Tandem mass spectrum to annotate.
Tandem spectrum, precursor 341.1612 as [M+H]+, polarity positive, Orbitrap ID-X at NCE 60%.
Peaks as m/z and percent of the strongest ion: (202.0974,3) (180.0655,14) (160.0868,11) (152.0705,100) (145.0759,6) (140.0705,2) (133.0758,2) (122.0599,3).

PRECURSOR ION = C18H21N4O3+
FRAGMENTS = 202.0974 C11H12N3O+, 180.0655 C9H10NO3+, 160.0868 C9H10N3+, 152.0705 C8H10NO2+, 145.0759 C9H9N2+
FORMULA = C18H20N4O3
RDBE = 11
SMILES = COc1cn(CC(=O)NCc2nc3ccccc3n2C)c(C)cc1=O
